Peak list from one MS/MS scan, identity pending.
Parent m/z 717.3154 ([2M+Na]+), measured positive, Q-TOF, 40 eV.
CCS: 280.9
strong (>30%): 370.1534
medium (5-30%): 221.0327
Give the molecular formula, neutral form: C21H21N3O2. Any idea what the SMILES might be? CCCCc1ccc(NC(=O)c2ccc(-c3ccccn3)[nH]c2=O)cc1. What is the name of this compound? N-(4-butylphenyl)-6-oxo-1,6-dihydro-[2,2'-bipyridine]-5-carboxamide.
